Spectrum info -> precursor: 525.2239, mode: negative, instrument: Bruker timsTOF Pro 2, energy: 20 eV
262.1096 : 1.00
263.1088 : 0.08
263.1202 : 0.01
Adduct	[2M-H]-
Neutral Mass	263.1158
Formula	C14H17NO4
Fragments	262.1096 C14H16NO4-
Rdbe	7
